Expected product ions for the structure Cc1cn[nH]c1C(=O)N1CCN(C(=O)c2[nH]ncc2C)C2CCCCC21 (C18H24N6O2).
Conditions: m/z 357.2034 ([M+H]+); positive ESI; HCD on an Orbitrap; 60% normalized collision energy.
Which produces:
mz = 45.0334 | y = 3 / mz = 53.0385 | y = 3 | assignment = C4H5+ / mz = 79.0539 | y = 3 | assignment = C6H7+ / mz = 81.0696 | y = 7 | assignment = C6H9+ / mz = 98.0963 | y = 6 | assignment = C6H12N+ / mz = 108.0554 | y = 64 | assignment = C5H6N3+ / mz = 109.0395 | y = 39 | assignment = C5H5N2O+ / mz = 127.0501 | y = 66 / mz = 141.1384 | y = 3 | assignment = C8H17N2+ / mz = 152.0818 | y = 100 | assignment = C7H10N3O+ / mz = 172.0874 | y = 4 | assignment = C10H10N3+ / mz = 232.1447 | y = 3 | assignment = C13H18N3O+
